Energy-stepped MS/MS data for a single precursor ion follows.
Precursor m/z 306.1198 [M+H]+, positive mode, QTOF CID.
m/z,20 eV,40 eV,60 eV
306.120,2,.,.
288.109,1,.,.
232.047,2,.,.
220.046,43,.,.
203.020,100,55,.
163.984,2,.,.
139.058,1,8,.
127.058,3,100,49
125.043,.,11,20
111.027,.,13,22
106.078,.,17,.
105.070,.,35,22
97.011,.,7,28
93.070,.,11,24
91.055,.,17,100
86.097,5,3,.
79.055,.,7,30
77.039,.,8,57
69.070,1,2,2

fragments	220.046 C8H14NO2S2+; 203.020 C8H11O2S2+; 127.058 C7H11S+; 125.043 C7H9S+
formula	C13H23NO3S2
smiles	C(CO)(NS(=O)(=O)c1ccc(C(C)(C)C)s1)C(C)C
name	5-tert-butyl-N-[(2S)-1-hydroxy-3-methylbutan-2-yl]thiophene-2-sulfonamide
